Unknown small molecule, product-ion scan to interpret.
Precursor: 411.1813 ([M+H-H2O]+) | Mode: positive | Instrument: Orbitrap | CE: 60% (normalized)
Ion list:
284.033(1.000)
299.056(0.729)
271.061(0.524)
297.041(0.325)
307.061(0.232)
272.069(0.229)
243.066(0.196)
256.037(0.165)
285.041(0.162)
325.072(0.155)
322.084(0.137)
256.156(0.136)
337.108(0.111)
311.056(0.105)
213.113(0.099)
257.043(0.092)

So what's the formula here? C24H28O7. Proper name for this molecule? Garcinone d. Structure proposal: COc1c(O)cc2oc3cc(O)c(CC=C(C)C)c(O)c3c(=O)c2c1CCC(C)(C)O. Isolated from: Garcinia mangostana, Garcinia morella, Garcinia dulcis, Cratoxylum cochinchinense.
